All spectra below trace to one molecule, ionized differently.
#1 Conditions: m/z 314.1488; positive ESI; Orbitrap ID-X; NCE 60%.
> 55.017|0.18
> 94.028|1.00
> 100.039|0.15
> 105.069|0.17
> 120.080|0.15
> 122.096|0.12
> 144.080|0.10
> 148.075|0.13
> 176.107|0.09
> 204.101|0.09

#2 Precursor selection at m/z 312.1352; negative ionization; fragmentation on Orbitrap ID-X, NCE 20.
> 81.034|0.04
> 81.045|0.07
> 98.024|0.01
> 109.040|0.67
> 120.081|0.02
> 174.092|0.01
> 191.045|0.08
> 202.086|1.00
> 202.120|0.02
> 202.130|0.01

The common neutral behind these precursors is 313.1415 from 314.1488 as [M+H]+, 313.1425 from 312.1352 as [M-H]-.
Molecular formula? C17H19N3O3
Peak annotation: from the [M+H]+ precursor, 120.080 C8H10N+; 105.069 C8H9+; 100.039 C4H6NO2+; 94.028 C5H4NO+; 55.017 C3H3O+
Which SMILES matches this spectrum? C(=O)(CCC(=O)Nc1ccc(C)cc1C)NN=Cc1ccco1
